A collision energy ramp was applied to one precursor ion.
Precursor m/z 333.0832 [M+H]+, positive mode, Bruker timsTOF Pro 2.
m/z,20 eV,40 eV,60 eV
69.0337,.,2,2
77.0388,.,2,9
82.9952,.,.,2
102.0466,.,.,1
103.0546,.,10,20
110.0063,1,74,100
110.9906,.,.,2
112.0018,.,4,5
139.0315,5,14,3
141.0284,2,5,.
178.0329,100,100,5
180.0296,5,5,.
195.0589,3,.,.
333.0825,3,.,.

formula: C17H17ClN2OS
smiles: Cc1oc(-c2cccs2)nc1CNC(C)c1ccccc1Cl
